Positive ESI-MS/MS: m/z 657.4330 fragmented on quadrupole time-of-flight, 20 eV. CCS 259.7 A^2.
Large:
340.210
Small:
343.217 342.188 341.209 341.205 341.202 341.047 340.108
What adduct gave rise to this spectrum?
[2M+Na]+
Molecular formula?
C17H27N5O
Assign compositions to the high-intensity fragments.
340.210 C17H27N5NaO+
